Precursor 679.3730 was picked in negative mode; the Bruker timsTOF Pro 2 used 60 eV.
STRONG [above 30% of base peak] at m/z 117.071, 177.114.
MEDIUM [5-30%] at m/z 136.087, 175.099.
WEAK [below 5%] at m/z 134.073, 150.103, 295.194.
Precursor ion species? [2M-H]-
Neutral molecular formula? C19H24N4O2
SMILES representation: O=C(O)C1(c2ccccc2)CCN(Cc2nnc3n2CCCCC3)C1
Structure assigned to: 3-phenyl-1-({5H,6H,7H,8H,9H-[1,2,4]triazolo[4,3-a]azepin-3-yl}methyl)pyrrolidine-3-carboxylic acid
